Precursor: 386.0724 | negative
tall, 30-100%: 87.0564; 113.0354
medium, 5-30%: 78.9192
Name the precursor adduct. [M+HCOO]-
What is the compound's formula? C14H20BrN3O2
Elucidated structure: CNC(=O)CNC(=O)NCC(C)(C)c1cccc(Br)c1
Which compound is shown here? 2-({[2-(3-bromophenyl)-2-methylpropyl]carbamoyl}amino)-N-methylacetamide
Which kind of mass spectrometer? Bruker timsTOF Pro 2
Which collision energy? 40 eV
Collision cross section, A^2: 185.8
